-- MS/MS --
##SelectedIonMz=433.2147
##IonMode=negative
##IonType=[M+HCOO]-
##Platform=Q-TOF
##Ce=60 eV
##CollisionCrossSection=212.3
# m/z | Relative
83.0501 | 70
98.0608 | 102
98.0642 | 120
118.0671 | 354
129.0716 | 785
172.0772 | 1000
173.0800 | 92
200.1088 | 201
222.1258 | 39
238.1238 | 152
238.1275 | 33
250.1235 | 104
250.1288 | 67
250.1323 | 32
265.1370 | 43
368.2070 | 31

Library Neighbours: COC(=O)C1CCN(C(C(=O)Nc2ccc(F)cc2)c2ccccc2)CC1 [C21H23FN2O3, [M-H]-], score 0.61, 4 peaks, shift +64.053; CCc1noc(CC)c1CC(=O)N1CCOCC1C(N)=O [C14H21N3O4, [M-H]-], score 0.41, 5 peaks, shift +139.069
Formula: C22H29FN2O3
Fragments: 238.1238 C16H16NO-, 200.1088 C10H15FNO2-, 172.0772 C11H10NO-, 129.0716 C7H10FO-, 118.0671 C5H9FNO-
Groups: amide; alcohol; benzene ring; piperidine
Smiles: CC(C)C(F)C(=O)NCC1(O)CCN(C(=O)c2ccc3c(c2)CCC=C3)CC1
